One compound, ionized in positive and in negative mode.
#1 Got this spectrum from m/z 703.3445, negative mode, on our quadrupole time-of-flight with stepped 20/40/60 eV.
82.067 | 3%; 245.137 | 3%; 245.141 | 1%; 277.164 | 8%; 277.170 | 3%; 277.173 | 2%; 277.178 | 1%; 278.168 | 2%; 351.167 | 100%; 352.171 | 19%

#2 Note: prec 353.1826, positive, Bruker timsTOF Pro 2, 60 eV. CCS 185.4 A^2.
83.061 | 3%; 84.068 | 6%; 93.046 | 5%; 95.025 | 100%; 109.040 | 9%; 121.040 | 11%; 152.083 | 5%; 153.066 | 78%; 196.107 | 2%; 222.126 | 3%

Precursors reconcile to 352.1759 from 703.3445 as [2M-H]-; 352.1753 from 353.1826 as [M+H]+.
Formula: C16H24N4O5
Fragments: from the [2M-H]- precursor, 351.167 C16H23N4O5-
Smiles: C1CN(C(=O)c2ccn(CCOC)n2)CCN1C1(C(=O)O)CCOC1
